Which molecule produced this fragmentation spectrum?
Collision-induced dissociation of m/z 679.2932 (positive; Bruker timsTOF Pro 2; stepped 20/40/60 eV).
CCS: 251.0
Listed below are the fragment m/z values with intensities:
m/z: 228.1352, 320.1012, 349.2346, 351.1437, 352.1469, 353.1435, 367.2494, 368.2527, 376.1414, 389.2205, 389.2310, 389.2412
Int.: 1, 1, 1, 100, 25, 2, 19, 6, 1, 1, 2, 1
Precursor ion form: [2M+Na]+. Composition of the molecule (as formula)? C17H20N4O3. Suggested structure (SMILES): CNC(=O)c1cc(OC2CCN(C(=O)c3cc[nH]c3C)C2)ccn1. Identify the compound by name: N-methyl-4-{[1-(2-methyl-1H-pyrrole-3-carbonyl)pyrrolidin-3-yl]oxy}pyridine-2-carboxamide.
